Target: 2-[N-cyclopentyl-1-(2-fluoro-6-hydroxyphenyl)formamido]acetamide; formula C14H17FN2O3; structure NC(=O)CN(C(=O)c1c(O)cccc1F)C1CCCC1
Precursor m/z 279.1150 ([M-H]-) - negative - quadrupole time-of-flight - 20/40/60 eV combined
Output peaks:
strong (>30%): 111.025 [C6H4FO-] 136.020 [C7H3FNO-] 154.031 [C7H5FNO2-] 259.109 [C14H15N2O3-] 279.115 [C14H16FN2O3-]
medium (5-30%): 147.032 [C8H5NO2-] 190.038 [C9H6N2O3-] 261.104 [C14H14FN2O2-]
CCS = 160.4
